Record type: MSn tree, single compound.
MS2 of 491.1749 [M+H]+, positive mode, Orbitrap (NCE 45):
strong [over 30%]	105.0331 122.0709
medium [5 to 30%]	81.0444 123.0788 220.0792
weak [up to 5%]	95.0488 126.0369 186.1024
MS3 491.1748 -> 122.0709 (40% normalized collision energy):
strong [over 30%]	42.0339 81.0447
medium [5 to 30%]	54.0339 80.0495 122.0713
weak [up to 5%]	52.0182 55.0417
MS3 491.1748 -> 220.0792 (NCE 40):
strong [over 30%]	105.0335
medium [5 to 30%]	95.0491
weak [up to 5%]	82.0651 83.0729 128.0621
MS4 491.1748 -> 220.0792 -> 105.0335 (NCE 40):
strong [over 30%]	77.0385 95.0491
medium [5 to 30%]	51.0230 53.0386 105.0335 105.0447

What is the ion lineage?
C26H27N4O4S+ -(C20H19NO4S)-> C6H8N3+
C26H27N4O4S+ -(C14H13N3O3)-> C12H14NOS+ -(C5H9NS)-> C7H5O+
Which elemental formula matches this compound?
C26H26N4O4S
Molecule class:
Benzene and substituted derivatives / Benzoic acids and derivatives
Compound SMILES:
CC(=C(CCOC(=O)c1ccccc1)SC(=O)c1ccccc1)N(C=O)Cc1cnc(C)nc1N
Exam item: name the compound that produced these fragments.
Bentiamine
